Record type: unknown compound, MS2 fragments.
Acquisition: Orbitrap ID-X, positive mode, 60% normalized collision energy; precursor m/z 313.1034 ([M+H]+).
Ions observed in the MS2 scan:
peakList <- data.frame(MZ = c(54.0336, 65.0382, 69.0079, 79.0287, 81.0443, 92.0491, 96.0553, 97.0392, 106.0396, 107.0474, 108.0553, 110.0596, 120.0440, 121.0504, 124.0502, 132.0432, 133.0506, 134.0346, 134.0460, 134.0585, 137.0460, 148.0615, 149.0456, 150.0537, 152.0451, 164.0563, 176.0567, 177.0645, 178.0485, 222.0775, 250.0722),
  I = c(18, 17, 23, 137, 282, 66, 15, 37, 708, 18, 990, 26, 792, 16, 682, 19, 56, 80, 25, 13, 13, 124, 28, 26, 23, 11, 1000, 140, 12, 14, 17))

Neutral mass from [M+H]+: 313.1034 - 1.0073 = 312.0961 Da.
5 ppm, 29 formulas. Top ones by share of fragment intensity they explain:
C9H13ClN10O -0.3 ppm, 99%
C10H16F3N4O2P -0.6 ppm, 93%
C9H12F4N6O2 +1.1 ppm, 75%
C14H12N6O3 -3.1 ppm, 100%
C12H11F3N6O +4.7 ppm, 99%
Second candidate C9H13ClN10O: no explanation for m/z 250.0722. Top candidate C14H12N6O3: C13H8N5O+.
Since C14H12N6O3 explains more fragment intensity than any rival, it was chosen (-3.1 ppm, RDBE 12).
Formulas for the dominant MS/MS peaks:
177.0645 C7H7N5O+, loss of C7H6NO2
176.0567 C7H6N5O+, loss of C7H7NO2
148.0615 C6H6N5+, loss of C8H7NO3
133.0506 C6H5N4+, loss of C8H8N2O3
120.0440 C7H6NO+, loss of C7H7N5O2
92.0491 C6H6N+, loss of C8H7N5O3
Structure: Nc1nc(=O)c2nc(CNc3ccc(C(=O)O)cc3)cnc2[nH]1 (C14H12N6O3).
